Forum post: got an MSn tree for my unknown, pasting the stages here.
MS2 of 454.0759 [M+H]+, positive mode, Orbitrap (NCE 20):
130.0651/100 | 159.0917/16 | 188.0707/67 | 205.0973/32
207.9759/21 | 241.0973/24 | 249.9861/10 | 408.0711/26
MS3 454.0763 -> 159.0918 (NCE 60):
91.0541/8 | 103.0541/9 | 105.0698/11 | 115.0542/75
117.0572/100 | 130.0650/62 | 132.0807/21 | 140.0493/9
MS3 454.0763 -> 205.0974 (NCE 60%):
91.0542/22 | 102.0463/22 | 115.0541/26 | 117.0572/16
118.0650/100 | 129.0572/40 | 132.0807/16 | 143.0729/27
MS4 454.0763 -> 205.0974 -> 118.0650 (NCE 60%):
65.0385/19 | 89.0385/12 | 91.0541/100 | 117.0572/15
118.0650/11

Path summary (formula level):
C22H21BrN3O3+ -(C12H10BrNO3)-> C10H11N2+
C22H21BrN3O3+ -(C11H8BrNO)-> C11H13N2O2+ -(C3H5NO2)-> C8H8N+
What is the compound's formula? C22H20BrN3O3
Structure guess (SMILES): c12ccccc1[nH]cc2CC(NC(=O)CCn1ccc2ccc(Br)cc21)C(=O)O
